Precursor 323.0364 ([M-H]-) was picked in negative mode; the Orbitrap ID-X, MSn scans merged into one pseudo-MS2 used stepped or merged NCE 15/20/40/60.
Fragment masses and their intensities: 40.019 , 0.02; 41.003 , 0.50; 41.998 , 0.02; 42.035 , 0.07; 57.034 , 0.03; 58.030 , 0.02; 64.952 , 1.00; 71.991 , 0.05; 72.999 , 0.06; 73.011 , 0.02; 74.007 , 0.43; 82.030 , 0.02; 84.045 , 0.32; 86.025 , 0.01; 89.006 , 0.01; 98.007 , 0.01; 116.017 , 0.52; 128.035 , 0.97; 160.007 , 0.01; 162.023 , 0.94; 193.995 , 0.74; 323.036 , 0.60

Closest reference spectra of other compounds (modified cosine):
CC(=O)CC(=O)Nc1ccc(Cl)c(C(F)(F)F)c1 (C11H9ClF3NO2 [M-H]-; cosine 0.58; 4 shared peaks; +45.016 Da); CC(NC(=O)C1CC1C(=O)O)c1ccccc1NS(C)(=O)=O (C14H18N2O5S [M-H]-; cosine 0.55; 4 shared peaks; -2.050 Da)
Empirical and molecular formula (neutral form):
C10H16N2O6S2
Top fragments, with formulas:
193.995 C5H8NO3S2-, 162.023 C5H8NO3S-, 128.035 C5H6NO3-, 116.017 C4H6NOS-, 64.952 HS2-
Compound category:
Organic acids and derivatives > Carboxylic acids and derivatives > Amino acids, peptides, and analogues
Which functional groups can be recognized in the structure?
carboxylic acid; amide
Suggested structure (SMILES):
CC(=O)NC(CSSCC(NC(C)=O)C(=O)O)C(=O)O
Give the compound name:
N,N'-Diacetyl-L-cystine
